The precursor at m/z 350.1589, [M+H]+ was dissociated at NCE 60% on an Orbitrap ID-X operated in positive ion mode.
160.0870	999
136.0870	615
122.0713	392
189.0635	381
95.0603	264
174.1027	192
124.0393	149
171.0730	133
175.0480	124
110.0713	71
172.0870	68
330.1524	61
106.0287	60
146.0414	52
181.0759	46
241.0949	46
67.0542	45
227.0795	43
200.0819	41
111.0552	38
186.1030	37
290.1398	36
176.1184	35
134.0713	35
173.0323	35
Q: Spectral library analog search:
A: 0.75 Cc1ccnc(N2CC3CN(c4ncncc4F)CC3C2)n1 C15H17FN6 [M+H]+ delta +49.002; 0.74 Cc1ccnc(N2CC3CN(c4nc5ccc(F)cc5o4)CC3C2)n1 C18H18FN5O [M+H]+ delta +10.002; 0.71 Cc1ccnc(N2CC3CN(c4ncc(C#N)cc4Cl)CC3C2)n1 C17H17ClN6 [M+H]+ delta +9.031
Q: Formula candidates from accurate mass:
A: C17H18F3N5 (+0.6 ppm), C8H25Cl2N9O2 (+2.3 ppm), C11H23N7O4S (-4.6 ppm), C16H23ClF3N3 (-4.7 ppm), C13H27Cl2F2N3O (+4.9 ppm); 25 CHNOPSFCl formulas within 5 ppm
Q: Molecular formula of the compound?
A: C17H18F3N5
Q: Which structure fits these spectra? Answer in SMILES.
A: Cc1ccnc(N2CC3CN(c4ccc(C(F)(F)F)nc4)CC3C2)n1
